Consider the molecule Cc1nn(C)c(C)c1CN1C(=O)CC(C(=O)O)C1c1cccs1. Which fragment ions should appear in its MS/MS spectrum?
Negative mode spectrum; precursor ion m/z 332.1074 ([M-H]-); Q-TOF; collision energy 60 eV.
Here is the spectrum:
**big peaks, > 30 %** 123.028 [C7H7S-], 122.020 [C7H6S-]
**mid-size peaks, 5–30 %** 92.049 [C6H6N-], 89.040
